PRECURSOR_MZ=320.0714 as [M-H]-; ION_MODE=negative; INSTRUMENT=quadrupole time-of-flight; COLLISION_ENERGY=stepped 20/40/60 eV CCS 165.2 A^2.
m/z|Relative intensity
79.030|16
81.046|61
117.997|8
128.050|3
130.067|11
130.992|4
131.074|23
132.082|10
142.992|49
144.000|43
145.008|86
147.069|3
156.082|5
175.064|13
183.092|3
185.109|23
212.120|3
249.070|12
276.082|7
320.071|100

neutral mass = 321.0783
fragments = 145.008 C4H5N2O2S-, 144.000 C4H4N2O2S-, 142.992 C4H3N2O2S-, 131.074 C9H9N-, 81.046 C4H5N2-
formula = C14H15N3O4S
smiles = Cn1cc(S(=O)(=O)N2CCCc3c(C(=O)O)cccc32)cn1
